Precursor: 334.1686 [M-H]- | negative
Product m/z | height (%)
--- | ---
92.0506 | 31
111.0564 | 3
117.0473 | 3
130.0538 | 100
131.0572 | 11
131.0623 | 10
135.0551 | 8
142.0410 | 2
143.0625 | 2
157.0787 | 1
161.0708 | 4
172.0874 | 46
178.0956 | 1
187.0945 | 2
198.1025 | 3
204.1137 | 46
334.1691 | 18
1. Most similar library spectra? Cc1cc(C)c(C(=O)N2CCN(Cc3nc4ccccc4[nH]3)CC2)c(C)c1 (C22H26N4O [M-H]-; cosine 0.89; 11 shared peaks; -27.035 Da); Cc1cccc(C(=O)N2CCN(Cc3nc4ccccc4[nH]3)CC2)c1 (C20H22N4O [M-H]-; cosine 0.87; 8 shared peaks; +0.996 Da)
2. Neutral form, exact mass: 335.1746
3. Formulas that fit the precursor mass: C19H21N5O (+3.8 ppm), C11H22F5N5O (+4.3 ppm), C11H25N7O3S (+5.7 ppm), C13H26FN5O2S (-9.7 ppm); 25 CHNOPSFCl formulas within 10 ppm
4. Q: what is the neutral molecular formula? C19H21N5O
5. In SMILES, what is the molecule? Cc1cncc(C(=O)N2CCN(Cc3nc4ccccc4[nH]3)CC2)c1
6. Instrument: Bruker timsTOF Pro 2
7. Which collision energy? 40 eV
8. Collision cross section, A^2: 183.3
